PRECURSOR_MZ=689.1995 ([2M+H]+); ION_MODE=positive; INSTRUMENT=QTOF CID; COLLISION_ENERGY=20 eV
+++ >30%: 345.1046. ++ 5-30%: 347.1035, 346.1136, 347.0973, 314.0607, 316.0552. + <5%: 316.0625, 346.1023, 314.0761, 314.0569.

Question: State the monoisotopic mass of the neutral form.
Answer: 344.0961
Question: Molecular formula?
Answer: C15H21ClN2O3S
Question: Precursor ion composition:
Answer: C30H43Cl2N4O6S2+
Question: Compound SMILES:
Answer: CNS(=O)(=O)CC1CCCN1C(=O)c1cc(C)c(C)cc1Cl
